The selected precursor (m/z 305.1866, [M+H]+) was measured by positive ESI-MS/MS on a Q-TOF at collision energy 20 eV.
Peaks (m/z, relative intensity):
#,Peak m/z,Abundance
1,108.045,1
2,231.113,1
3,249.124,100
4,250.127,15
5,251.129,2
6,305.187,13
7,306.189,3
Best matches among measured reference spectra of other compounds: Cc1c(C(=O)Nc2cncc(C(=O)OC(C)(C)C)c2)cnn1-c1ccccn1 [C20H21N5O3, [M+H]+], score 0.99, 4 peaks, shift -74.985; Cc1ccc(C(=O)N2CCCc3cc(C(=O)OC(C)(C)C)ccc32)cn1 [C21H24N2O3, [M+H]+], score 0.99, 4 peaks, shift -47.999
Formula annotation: C17H24N2O3
Canonical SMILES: c1cncc(C(=O)N2CCCC(C(=O)OC(C)(C)C)C2C)c1
